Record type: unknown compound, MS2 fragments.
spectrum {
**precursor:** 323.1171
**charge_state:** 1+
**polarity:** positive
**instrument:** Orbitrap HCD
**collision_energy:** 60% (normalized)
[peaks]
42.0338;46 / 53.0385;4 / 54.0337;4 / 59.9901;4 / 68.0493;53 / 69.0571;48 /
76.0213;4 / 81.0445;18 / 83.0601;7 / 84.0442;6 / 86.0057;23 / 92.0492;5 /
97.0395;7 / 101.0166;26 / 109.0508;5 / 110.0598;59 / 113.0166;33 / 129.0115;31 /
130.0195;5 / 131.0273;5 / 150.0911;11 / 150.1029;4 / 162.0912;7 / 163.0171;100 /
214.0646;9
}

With [M+H]+ as the ion type, we get M = 323.1171 - 1.0073 = 322.1098.
For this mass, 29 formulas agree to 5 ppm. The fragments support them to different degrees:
C14H18N4O3S -0.4 ppm, 99%
C12H12F2N8O -1.2 ppm, 74%
C9H19ClN8OS +2.2 ppm, 80%
C11H19FN4O4S -4.0 ppm, 97%
C9H13F3N8O2 -4.8 ppm, 74%
Tie-break: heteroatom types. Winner C14H18N4O3S (-0.4 ppm, RDBE 8); runner-up C11H19FN4O4S needs more element kinds.
Given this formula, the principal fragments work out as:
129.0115 C4H5N2OS+, loss of C10H14N2O2
110.0598 C6H8NO+, loss of C8H11N3O2S
101.0166 C3H5N2S+, loss of C11H14N2O3
86.0057 C3H4NS+, loss of C11H15N3O3
69.0571 C4H7N+, loss of C10H12N3O3S
68.0493 C4H6N+, loss of C10H13N3O3S
42.0338 C2H4N+, loss of C12H15N3O3S
Structure: Cc1ccc(OC2CCN(S(=O)(=O)c3cn(C)cn3)C2)nc1 (C14H18N4O3S).
